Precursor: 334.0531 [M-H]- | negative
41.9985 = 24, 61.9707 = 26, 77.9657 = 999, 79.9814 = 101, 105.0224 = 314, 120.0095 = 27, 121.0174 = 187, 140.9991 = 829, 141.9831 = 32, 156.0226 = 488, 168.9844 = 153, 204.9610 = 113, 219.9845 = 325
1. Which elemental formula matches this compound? C13H18ClNO5S
2. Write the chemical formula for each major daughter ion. 219.9845 C7H7ClNO3S-, 79.9814 H2NO2S-, 77.9657 NO2S-
3. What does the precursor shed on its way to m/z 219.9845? C6H10O2
4. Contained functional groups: carboxylic acid, methoxy, sulfonamide, benzene ring, aryl chloride
5. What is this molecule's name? 2-[(2-chloro-5-methoxybenzenesulfonamido)methyl]-3-methylbutanoic acid
6. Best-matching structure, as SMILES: COc1ccc(Cl)c(S(=O)(=O)NCC(C(=O)O)C(C)C)c1
7. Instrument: Orbitrap ID-X
8. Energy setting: NCE 60
